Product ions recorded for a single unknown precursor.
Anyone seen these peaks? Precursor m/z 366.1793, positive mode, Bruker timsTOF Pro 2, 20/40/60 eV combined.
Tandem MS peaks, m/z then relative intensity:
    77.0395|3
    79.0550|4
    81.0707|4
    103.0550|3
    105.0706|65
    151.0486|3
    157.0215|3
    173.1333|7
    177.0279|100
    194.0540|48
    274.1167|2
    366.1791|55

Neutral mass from [M+H]+: 366.1793 - 1.0073 = 365.1720 Da.
57 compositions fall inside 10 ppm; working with C19H22F3N3O (+1.4 ppm; RDBE 9).
Peak-by-peak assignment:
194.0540 C6H7F3N3O+, loss of C13H16
177.0279 C6H4F3N2O+, loss of C13H19N
151.0486 C5H6F3N2+, loss of C14H17NO
81.0707 C6H9+, loss of C13H14F3N3O
Annotated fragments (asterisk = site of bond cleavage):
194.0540 *NC(=O)c1cnn(CC(F)(F)F)c1
177.0279 *C(=O)c1cnn(CC(F)(F)F)c1
151.0486 *c1cnn(CC(F)(F)F)c1
81.0707 *CC1(*)CCCC1
Output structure FC(F)(F)Cn1cc(C(=O)NCC2(c3cccc(C)c3)CCCC2)cn1, formula C19H22F3N3O.
